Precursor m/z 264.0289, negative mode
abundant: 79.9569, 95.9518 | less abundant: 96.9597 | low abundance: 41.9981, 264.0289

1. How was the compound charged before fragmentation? [M-H]-
2. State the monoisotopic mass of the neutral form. 265.0369
3. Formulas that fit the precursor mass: C10H16ClNOS2 (0.0 ppm), C6H13ClFNO7 (-1.1 ppm), C9H8N5O3P (-1.1 ppm), C7H11N3O6S (-2.6 ppm); 20 CHNOPSFCl formulas within 5 ppm
4. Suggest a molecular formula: C7H11N3O6S
5. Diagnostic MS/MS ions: 96.9597 = hydrogen sulfate; 79.9569 = SO3 radical anion; 41.9981 = cyanate
6. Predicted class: Carboxylic acids and derivatives / Amino acids, peptides, and analogues
7. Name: Avibactam
8. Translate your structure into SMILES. NC(=O)C1CCC2CN1C(=O)N2OS(=O)(=O)O
9. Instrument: Orbitrap ID-X
10. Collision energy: NCE 45
